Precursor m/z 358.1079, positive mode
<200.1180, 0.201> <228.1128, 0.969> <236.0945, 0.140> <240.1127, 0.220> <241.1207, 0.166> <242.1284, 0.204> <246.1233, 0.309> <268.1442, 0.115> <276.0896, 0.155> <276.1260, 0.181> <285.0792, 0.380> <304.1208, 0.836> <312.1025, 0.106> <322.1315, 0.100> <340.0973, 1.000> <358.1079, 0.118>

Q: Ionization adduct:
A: [M+H]+
Q: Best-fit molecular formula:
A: C16H21Cl2N3O2
Q: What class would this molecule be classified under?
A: Organoheterocyclic compounds / Benzimidazoles
Q: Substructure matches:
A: carboxylic acid; aniline nitrogen; benzene ring; imidazole
Q: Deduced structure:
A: Cn1c(CCCC(=O)O)nc2cc(N(CCCl)CCCl)ccc21
Q: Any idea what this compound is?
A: Bendamustine
Q: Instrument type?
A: Orbitrap ID-X
Q: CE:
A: NCE 45
